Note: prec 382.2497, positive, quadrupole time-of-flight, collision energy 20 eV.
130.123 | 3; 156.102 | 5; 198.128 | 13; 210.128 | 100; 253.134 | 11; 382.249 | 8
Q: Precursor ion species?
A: [M+H]+
Q: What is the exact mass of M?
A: 381.2416
Q: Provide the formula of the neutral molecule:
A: C23H31N3O2
Q: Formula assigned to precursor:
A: C23H32N3O2+
Q: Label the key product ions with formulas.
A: 253.134 C16H17N2O+, 210.128 C15H16N+, 198.128 C14H16N+, 156.102 C8H14NO2+, 130.123 C7H16NO+
Q: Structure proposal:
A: CCN(c1ccccc1)c1ccc(CNC(=O)N2CC(C)C(C)(CO)C2)cc1
Q: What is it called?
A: N-({4-[ethyl(phenyl)amino]phenyl}methyl)-3-(hydroxymethyl)-3,4-dimethylpyrrolidine-1-carboxamide
